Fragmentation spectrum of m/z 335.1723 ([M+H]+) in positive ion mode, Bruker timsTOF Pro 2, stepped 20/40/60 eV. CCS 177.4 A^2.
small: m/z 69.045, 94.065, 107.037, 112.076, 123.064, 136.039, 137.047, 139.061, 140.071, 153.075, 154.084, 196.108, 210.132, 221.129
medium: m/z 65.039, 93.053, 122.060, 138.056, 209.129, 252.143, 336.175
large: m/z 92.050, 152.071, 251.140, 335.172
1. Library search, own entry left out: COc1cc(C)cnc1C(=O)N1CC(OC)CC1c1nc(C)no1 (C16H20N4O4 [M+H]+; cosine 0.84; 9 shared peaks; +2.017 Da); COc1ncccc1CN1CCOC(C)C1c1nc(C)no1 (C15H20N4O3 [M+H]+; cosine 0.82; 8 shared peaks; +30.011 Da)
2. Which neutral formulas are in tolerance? C8H24ClFN8O3 (+1.9 ppm), C14H27N2O5P (-2.2 ppm), C16H22N4O4 (+2.7 ppm), C16H22F4N2O (-5.4 ppm), C16H25ClF2N2O (+8.0 ppm); 33 CHNOPSFCl formulas within 10 ppm
3. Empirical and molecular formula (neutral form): C16H22N4O4
4. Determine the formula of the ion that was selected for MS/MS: C16H23N4O4+
5. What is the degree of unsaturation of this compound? 8
6. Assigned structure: COc1ccnc(CN2CC(C)OC(c3nc(C)no3)C2)c1OC
7. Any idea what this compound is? (2R,6R)-4-[(3,4-dimethoxypyridin-2-yl)methyl]-2-methyl-6-(3-methyl-1,2,4-oxadiazol-5-yl)morpholine
